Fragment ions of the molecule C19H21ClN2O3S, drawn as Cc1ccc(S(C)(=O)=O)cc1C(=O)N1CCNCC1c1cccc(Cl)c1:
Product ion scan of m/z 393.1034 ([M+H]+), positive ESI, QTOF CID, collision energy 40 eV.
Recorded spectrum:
107.0501 ... 12.6
161.0845 ... 5.0
169.0328 ... 12.7
180.0581 ... 2.0
197.0275 ... 100.0
240.0697 ... 63.3
376.0775 ... 5.4
CCS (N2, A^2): 199.0
